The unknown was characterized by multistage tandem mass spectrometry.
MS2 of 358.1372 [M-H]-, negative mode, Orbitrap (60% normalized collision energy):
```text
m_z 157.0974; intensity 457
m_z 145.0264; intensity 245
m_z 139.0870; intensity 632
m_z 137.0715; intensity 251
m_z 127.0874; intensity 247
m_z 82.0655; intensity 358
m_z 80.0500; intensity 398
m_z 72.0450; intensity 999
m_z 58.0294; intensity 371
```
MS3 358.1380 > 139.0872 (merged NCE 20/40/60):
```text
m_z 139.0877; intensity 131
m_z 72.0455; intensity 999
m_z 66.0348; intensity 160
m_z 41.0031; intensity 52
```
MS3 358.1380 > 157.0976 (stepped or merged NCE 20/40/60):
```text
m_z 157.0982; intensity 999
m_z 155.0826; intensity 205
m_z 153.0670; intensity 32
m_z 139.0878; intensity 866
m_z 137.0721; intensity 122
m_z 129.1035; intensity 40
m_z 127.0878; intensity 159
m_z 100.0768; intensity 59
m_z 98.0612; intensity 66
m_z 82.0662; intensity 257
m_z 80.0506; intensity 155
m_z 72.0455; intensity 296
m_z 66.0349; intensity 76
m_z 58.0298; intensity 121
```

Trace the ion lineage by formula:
C16H19F3N3O3- -(C9H8F3NO2)-> C7H11N2O-
C16H19F3N3O3- -(C9H6F3NO)-> C7H13N2O2-
formula	C16H20F3N3O3
smiles	N(C)C(=O)CC1CN(C(=O)NCc2cccc(C(F)(F)F)c2)CC1O
